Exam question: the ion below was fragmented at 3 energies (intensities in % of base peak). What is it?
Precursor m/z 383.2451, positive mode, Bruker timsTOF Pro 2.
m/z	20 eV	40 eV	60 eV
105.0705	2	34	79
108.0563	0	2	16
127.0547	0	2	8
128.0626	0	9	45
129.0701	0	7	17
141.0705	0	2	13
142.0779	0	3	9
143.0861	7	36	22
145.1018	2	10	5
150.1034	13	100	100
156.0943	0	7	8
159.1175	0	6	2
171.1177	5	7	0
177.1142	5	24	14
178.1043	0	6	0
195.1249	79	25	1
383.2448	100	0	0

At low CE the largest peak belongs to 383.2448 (C22H31N4O2+); by high CE, 150.1034 (C8H12N3+) is largest.
Adduct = [M+H]+
Fragments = 195.1249 C9H15N4O+; 177.1142 C9H13N4+; 150.1034 C8H12N3+; 143.0861 C11H11+; 141.0705 C11H9+; 129.0701 C10H9+; 128.0626 C10H8+; 108.0563 C5H6N3+
Formula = C22H30N4O2
Smiles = Cc1ccccc1C1(CNC2CCCN(c3cnn(C)c3)C2=O)CCOCC1
